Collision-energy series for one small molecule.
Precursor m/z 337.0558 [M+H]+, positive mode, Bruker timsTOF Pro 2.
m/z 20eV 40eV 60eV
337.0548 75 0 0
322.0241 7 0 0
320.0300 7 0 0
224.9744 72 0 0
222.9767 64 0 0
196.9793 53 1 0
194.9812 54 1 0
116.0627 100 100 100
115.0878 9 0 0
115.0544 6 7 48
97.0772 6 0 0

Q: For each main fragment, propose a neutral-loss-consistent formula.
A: 222.9767 C10H8BrO+; 194.9812 C9H8Br+; 116.0627 C9H8+; 115.0544 C9H7+
Q: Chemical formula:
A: C15H17BrN2O2
Q: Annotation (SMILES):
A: NC(=O)C1CCN(C(=O)C2(c3cccc(Br)c3)CC2)C1
Q: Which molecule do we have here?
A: 1-[1-(3-bromophenyl)cyclopropanecarbonyl]pyrrolidine-3-carboxamide
